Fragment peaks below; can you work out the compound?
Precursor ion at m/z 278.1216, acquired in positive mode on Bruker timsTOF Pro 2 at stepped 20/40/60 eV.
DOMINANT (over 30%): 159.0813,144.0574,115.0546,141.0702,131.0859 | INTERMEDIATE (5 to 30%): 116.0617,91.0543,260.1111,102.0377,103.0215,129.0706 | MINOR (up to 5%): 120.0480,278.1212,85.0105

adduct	[M+H]+
neutral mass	277.1136
precursor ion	C15H20NO2S+
fragments	159.0813 C11H11O+, 144.0574 C10H8O+, 141.0702 C11H9+, 131.0859 C10H11+, 115.0546 C9H7+
diagnostic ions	91.0543 = benzyl/tropylium
formula	C15H19NO2S
rdbe	7
groups	amide; benzene ring
smiles	Cc1ccccc1C1CC1C(=O)NC1CCS(=O)C1
